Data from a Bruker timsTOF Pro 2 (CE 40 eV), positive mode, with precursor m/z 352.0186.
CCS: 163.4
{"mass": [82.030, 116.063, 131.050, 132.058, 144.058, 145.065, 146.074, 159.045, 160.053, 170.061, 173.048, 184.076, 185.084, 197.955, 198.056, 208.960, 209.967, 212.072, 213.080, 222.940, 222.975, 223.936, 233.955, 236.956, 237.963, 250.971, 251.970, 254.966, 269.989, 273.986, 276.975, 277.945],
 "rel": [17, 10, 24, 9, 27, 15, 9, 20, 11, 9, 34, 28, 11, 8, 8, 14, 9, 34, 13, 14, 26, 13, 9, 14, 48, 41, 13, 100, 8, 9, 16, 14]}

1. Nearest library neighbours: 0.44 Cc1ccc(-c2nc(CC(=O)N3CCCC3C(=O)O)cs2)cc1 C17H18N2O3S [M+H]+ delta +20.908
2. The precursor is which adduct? [M+H]+
3. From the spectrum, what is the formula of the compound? C15H14BrNO4
4. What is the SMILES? C=CCc1c(C(=O)OC)ccc(Br)c1OCc1ccon1
